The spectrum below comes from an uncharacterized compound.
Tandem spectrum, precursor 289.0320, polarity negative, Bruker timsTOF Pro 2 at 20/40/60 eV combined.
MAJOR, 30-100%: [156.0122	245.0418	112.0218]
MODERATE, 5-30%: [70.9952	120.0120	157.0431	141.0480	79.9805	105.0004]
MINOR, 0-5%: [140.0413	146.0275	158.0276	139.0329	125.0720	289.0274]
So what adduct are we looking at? [M-H]-
Anyone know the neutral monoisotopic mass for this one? 290.0395
State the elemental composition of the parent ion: C10H13N2O4S2-
Annotate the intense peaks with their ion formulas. 245.0418 C9H13N2O2S2-, 156.0122 C6H6NO2S-, 120.0120 C3H6NO2S-, 112.0218 C5H6NS-, 70.9952 C3H3S-
Give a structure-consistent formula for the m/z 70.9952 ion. C3H3S-
Mass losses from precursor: CO2 (carbon dioxide) to 245.0418
Determine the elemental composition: C10H14N2O4S2
Unsaturation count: 5
What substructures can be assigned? carboxylic acid; sulfonamide; thiazole
Proposed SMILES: Cc1sc(CCNS(=O)(=O)C2CC2)nc1C(=O)O
What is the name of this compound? 2-(2-cyclopropanesulfonamidoethyl)-5-methyl-1,3-thiazole-4-carboxylic acid
